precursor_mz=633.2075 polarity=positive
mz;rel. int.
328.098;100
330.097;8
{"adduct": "[2M+Na]+", "neutral_mass": "305.1086", "formula": "C16H19NO3S", "fragments": "328.098 C16H19NNaO3S+", "instrument": "Bruker timsTOF Pro 2", "collision_energy": "40 eV", "ccs": "252.5"}
